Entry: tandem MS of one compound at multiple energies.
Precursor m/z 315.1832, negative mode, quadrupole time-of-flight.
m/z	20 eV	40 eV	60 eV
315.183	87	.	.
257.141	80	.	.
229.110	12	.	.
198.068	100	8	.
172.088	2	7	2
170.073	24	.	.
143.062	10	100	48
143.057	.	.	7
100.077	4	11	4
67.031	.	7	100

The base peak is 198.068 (C11H8N3O-) when the collision energy is low and 67.031 (C3H3N2-) when it is high.
1. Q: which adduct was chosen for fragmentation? [M-H]-
2. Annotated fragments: 257.141 C14H17N4O-; 229.110 C12H13N4O-; 198.068 C11H8N3O-; 170.073 C10H8N3-; 143.062 C9H7N2-; 100.077 C5H10NO-; 67.031 C3H3N2-
3. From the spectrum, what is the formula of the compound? C17H24N4O2
4. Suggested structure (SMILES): CCN(CC(C)(C)O)C(=O)NCc1cccc(-n2ccnc2)c1
5. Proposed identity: 3-ethyl-3-(2-hydroxy-2-methylpropyl)-1-{[3-(1H-imidazol-1-yl)phenyl]methyl}urea
